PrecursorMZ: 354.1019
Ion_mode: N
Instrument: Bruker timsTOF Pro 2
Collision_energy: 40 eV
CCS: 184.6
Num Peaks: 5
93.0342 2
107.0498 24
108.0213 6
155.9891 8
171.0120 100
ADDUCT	[M-H]-
FORMULA	C16H21NO6S
SMILES	COc1ccc(S(=O)(=O)CC(C)C(=O)N2CCC(C(=O)O)C2)cc1
